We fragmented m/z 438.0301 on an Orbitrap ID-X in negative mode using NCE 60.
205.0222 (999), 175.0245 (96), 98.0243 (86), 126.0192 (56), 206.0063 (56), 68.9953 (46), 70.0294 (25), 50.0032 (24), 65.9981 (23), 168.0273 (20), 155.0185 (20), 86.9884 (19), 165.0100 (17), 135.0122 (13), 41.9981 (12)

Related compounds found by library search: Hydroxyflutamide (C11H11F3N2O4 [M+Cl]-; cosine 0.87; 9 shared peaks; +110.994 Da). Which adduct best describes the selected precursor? [M+Cl]-. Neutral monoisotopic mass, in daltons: 403.0603. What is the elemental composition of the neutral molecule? C13H11F6N3O5. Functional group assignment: amide; alcohol; nitro; benzene ring; trifluoromethyl. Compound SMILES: CC(O)(CNC(=O)C(F)(F)F)C(=O)Nc1ccc([N+](=O)[O-])c(C(F)(F)F)c1. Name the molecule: Topilutamide.
